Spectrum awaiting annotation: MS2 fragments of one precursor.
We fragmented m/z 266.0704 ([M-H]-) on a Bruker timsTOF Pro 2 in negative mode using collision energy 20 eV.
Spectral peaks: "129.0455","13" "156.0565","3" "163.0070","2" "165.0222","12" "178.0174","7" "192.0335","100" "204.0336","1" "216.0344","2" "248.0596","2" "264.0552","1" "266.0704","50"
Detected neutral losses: C3H6O2 (C3H6O2 (methyl acetate or propionic acid)) to 192.0335; C4H8O2 (C4H8O2) to 178.0174. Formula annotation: C12H14ClN3O2. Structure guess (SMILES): COCC(O)CNc1ccc2cc(Cl)cnc2n1. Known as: (2R)-1-[(6-chloro-1,8-naphthyridin-2-yl)amino]-3-methoxypropan-2-ol.
